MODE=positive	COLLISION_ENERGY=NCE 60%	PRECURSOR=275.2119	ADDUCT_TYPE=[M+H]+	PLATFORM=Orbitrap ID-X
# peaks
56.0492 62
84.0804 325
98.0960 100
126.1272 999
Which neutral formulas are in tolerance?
C17H26N2O (+0.4 ppm), C14H27FN2O2 (-3.8 ppm)
Provide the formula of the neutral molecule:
C17H26N2O
Give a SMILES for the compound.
C1CCC(C(=O)Nc2c(C)cccc2C)N(CCC)C1
Identify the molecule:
Ropivacaine
